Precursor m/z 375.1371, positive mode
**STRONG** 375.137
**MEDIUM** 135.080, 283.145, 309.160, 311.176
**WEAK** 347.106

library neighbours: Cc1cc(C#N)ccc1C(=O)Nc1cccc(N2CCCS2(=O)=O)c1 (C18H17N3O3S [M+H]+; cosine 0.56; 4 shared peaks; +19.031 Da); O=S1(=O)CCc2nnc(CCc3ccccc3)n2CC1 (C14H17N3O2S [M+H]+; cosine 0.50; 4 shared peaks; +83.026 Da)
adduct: [M+H]+
neutral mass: 374.1300
candidate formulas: C19H22N2O4S (-0.5 ppm), C19H28ClFS2 (-1.8 ppm), C9H18ClF3N10O (-2.0 ppm), C12H16F6N6O (+2.3 ppm), C19H25ClF2OS (+4.2 ppm); 62 CHNOPSFCl formulas within 5 ppm
formula: C19H22N2O4S
fragments: 347.106 C17H19N2O4S+; 311.176 C19H23N2O2+; 309.160 C19H21N2O2+; 283.145 C17H19N2O2+; 135.080 C9H11O+
neutral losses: C2H4 (ethylene) to 347.106, O2S (sulfur dioxide) to 311.176
rdbe: 10
smiles: CCOc1ccc(CC(=O)Nc2ccc(N3CCCS3(=O)=O)cc2)cc1
instrument: Orbitrap ID-X
collision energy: 20% (normalized)
